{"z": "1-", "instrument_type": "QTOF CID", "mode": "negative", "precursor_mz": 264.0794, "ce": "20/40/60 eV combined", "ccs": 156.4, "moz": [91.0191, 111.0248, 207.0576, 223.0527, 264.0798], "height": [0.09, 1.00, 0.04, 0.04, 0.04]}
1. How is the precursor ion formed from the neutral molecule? [M-H]-
2. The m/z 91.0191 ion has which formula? C6H3O-
3. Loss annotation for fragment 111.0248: C6H7N3O2
4. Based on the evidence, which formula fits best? C12H12FN3O3
5. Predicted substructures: amide; benzene ring; aryl fluoride
6. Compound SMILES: Cc1nonc1NC(=O)C(C)Oc1ccc(F)cc1
